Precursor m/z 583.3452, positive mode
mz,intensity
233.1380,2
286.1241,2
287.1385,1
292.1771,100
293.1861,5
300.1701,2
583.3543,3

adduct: [2M+H]+
formula: C14H21N5O2
smiles: CC(=O)NC(C)(C)c1noc(C(C)c2c(C)n[nH]c2C)n1
instrument: Bruker timsTOF Pro 2
collision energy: 20 eV
ccs: 232.9
